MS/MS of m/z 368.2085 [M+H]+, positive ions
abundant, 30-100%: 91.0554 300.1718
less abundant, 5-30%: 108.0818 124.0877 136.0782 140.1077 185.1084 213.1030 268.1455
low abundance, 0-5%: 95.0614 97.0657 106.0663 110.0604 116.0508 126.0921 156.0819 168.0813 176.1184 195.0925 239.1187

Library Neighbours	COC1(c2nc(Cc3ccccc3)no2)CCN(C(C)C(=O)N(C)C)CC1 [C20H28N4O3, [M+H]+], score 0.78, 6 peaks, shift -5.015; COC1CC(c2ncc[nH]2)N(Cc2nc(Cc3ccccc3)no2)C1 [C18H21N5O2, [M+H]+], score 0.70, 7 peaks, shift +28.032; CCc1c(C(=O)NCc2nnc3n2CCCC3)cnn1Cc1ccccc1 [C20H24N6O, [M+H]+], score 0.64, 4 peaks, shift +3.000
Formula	C20H25N5O2
Fragments	300.1718 C17H22N3O2+, 268.1455 C16H18N3O+, 213.1030 C13H13N2O+, 185.1084 C12H13N2+, 140.1077 C8H14NO+, 124.0877 C6H10N3+, 108.0818 C7H10N+, 91.0554 C7H7+
Diagnostic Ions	91.0554 = benzyl/tropylium
Groups	methoxy; tertiary amine; benzene ring; piperidine; pyrazole
Smiles	COC1(c2nc(Cc3ccccc3)no2)CCN(CCn2cccn2)CC1
Instrument	Bruker timsTOF Pro 2
Collision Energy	40 eV
Ccs	194.8
